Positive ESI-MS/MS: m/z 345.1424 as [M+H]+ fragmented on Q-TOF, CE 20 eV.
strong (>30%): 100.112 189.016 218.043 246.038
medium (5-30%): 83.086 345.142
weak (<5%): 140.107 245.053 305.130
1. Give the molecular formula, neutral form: C16H19F3N2O3
2. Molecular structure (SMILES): O=C(CNC(=O)c1ccc(F)cc1OC(F)F)NC1CCCCC1
